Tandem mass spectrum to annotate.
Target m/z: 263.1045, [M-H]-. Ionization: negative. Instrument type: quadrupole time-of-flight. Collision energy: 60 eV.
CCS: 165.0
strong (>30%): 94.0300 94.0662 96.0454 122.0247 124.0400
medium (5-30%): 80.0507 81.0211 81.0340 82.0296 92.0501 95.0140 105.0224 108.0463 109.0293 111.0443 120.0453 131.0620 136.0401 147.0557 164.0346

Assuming [M-H]-, subtracting the adduct gives 263.1045 + 1.0073 = 264.1118 Da for the neutral.
Searched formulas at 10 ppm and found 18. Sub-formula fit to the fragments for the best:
C10H17FN2O5 -1.4 ppm, 64%
C13H16N2O4 +2.9 ppm, 100%
C8H17ClN6O2 +6.2 ppm, 68%
C11H13FN6O -6.5 ppm, 95%
C7H17N6O3P +6.8 ppm, 100%
Tied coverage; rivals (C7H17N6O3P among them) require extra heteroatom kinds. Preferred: C13H16N2O4, +2.9 ppm, RDBE 7.
Peak-by-peak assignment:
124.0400 C6H6NO2-, loss of C7H9NO2
122.0247 C6H4NO2-, loss of C7H11NO2
96.0454 C5H6NO-, loss of C8H9NO3
94.0662 C6H8N-, loss of C7H7NO4
94.0300 C5H4NO-, loss of C8H11NO3
It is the C13H16N2O4 compound drawn as Cc1cc(O)cc(=O)n1CC(=O)NC1C2COCC21.
